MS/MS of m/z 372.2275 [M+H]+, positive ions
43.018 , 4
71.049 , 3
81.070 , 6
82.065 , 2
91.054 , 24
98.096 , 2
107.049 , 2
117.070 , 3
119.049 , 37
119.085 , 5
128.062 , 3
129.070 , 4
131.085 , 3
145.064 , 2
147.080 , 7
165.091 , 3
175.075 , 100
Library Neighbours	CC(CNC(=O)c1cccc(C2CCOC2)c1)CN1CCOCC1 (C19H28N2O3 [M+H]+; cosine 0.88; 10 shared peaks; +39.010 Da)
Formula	C21H29N3O3
Fragments	175.075 C11H11O2+, 147.080 C10H11O+, 129.070 C10H9+, 119.085 C9H11+, 119.049 C8H7O+, 91.054 C7H7+, 81.070 C6H9+, 43.018 C2H3O+
Diagnostic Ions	91.054 = benzyl/tropylium
Smiles	CCN1CCN(C2CCN(C(=O)c3cccc(C4CCOC4)c3)CC2)C1=O
Instrument	Orbitrap ID-X
Collision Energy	NCE 60%
